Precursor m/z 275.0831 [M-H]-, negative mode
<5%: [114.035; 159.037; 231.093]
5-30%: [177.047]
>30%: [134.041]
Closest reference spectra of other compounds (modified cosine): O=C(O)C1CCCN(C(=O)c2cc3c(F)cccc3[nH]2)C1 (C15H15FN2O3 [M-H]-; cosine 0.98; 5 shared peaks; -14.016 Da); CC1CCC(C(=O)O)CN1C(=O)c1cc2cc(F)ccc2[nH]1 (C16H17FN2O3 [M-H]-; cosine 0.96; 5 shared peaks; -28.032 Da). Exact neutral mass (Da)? 276.0910. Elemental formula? C14H13FN2O3. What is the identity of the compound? 1-(5-fluoro-1H-indole-2-carbonyl)pyrrolidine-3-carboxylic acid. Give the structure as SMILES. c1(F)ccc2[nH]c(C(=O)N3CCC(C(=O)O)C3)cc2c1. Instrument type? Bruker timsTOF Pro 2. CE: 40 eV. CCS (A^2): 160.9.
